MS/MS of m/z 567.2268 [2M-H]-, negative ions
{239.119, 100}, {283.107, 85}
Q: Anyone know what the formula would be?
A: C16H16N2O3
Q: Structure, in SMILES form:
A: CC(C)(C(=O)O)c1ccc(NC(=O)c2ccncc2)cc1
Q: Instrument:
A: Bruker timsTOF Pro 2
Q: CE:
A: 20/40/60 eV combined
Q: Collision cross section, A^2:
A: 284.4
